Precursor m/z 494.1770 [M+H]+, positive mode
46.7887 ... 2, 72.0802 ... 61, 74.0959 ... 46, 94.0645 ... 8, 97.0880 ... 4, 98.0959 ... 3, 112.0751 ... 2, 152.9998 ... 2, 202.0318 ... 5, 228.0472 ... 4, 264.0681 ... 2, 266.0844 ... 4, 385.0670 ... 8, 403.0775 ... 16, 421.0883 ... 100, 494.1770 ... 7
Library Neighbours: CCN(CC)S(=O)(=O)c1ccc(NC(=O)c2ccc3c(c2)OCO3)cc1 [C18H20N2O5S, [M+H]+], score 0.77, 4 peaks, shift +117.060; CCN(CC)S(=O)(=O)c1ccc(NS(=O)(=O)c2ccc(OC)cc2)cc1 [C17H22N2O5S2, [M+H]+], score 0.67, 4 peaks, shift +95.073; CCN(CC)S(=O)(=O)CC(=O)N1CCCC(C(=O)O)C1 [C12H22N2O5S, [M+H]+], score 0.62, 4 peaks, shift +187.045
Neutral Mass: 493.1705
Candidate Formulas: C23H31N3O5S2 (-1.6 ppm), C25H26F3NO6 (-3.0 ppm), C17H37Cl2N5O3S2 (-3.6 ppm), C26H30F3NOS2 (-4.8 ppm); 154 CHNOPSFCl formulas within 5 ppm
Formula: C23H31N3O5S2
Fragments: 421.0883 C19H21N2O5S2+; 403.0775 C19H19N2O4S2+; 266.0844 C13H16NO3S+; 97.0880 C6H11N+; 94.0645 C6H8N+; 74.0959 C4H12N+; 72.0802 C4H10N+
Groups: amide, sulfonamide, benzene ring, piperidine
Smiles: CCN(CC)S(=O)(=O)c1ccc(NC(=O)c2cccc(S(=O)(=O)N3CCC(C)CC3)c2)cc1
Instrument: Orbitrap ID-X
Collision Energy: NCE 30%
